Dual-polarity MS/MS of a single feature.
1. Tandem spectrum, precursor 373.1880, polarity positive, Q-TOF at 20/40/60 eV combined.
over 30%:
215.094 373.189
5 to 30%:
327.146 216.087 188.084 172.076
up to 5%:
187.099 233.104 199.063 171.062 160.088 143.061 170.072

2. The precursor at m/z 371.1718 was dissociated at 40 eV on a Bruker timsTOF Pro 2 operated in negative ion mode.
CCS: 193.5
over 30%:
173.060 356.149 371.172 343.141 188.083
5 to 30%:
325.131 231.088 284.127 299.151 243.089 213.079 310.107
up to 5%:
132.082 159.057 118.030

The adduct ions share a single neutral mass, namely 372.1807 from 373.1880 as [M+H]+, 372.1791 from 371.1718 as [M-H]-.
Q: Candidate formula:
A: C19H24N4O4
Q: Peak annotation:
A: from the [M-H]- precursor, 356.149 C18H20N4O4-; 343.141 C17H19N4O4-; 325.131 C17H17N4O3-; 231.088 C11H11N4O2-; 188.083 C10H10N3O-
Q: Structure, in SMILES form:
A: CCOC(=O)C1CCC(NC(=O)c2cc(C3CC3)nc3c2c(=O)[nH]n3C)C1
